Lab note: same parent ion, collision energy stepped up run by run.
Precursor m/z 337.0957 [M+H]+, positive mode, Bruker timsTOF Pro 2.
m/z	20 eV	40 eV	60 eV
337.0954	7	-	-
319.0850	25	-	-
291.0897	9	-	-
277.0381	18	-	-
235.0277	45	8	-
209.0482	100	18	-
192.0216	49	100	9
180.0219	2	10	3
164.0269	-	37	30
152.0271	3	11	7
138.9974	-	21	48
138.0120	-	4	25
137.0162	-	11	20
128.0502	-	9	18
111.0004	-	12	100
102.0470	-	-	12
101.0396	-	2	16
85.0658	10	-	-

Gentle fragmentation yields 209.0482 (C10H10ClN2O+) as the main ion, while stronger fragmentation makes 111.0004 (C6H4Cl+) the main ion.
Interpreted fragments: 319.0850 C16H16ClN2O3+; 277.0381 C13H10ClN2O3+; 235.0277 C11H8ClN2O2+; 209.0482 C10H10ClN2O+; 192.0216 C10H7ClNO+; 164.0269 C9H7ClN+; 152.0271 C8H7ClN+; 128.0502 C9H6N+
Which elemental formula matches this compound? C16H17ClN2O4
Deduced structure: CC(C)C(C(=O)O)C(=O)NCc1cc(-c2ccc(Cl)cc2)no1
